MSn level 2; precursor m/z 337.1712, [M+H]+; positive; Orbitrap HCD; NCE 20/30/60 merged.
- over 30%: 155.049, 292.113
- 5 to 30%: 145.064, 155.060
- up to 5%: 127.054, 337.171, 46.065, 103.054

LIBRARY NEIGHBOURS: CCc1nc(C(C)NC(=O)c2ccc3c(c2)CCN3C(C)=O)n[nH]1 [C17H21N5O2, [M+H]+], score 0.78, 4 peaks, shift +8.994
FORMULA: C21H21FN2O
RDBE: 12
SMILES: CN(C)C(CNC(=O)c1ccc2ccccc2c1)c1ccc(F)cc1
